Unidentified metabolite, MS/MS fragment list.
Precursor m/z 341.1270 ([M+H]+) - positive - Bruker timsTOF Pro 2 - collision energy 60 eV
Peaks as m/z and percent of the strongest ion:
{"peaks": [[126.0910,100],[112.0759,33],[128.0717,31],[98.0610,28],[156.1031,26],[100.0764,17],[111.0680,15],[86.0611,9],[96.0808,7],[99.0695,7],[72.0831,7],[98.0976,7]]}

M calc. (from [M+H]+): 341.1270 - 1.0073 = 340.1197 Da
Formula: C16H21ClN2O4, +2.2 ppm, RDBE 7 (one of 72 candidates at 10 ppm).
Reading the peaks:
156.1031 C8H14NO2+, loss of C8H8ClNO2
128.0717 C6H10NO2+, loss of C10H12ClNO2
126.0910 C7H12NO+, loss of C9H10ClNO3
112.0759 C6H10NO+, loss of C10H12ClNO3
111.0680 C6H9NO+, loss of C10H13ClNO3
100.0764 C5H10NO+, loss of C11H12ClNO3; methylene-morpholinium
98.0610 C5H8NO+, loss of C11H14ClNO3
96.0808 C6H10N+, loss of C10H12ClNO4
86.0611 C4H8NO+, loss of C12H14ClNO3
Assign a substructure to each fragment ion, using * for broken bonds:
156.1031 *CN1CCOC2COCCC21
Candidate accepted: COc1ccc(NC(=O)CN2CCOC3COCCC32)cc1Cl, C16H21ClN2O4.
